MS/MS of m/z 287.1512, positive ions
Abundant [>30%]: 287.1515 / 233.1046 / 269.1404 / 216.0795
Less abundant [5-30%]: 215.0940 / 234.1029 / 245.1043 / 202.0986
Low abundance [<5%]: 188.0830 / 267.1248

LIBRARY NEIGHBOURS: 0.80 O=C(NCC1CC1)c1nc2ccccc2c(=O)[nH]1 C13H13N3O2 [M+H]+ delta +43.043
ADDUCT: [M+H]+
CANDIDATE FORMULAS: C7H20ClFN8O (+2.3 ppm), C15H18N4O2 (+3.3 ppm), C10H19ClN8 (+6.3 ppm); 22 CHNOPSFCl formulas within 10 ppm
FORMULA: C15H18N4O2
FRAGMENTS: 269.1404 C15H17N4O+, 233.1046 C11H13N4O2+, 216.0795 C11H10N3O2+
NEUTRAL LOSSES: H2O (water) to 269.1404
SMILES: Cn1[nH]c(=O)c2c(C(=O)NCC3CC3)cc(C3CC3)nc21
NAME: 6-cyclopropyl-N-(cyclopropylmethyl)-1-methyl-3-oxo-1H,2H,3H-pyrazolo[3,4-b]pyridine-4-carboxamide
INSTRUMENT: Bruker timsTOF Pro 2
COLLISION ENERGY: 20 eV
CCS: 170.9
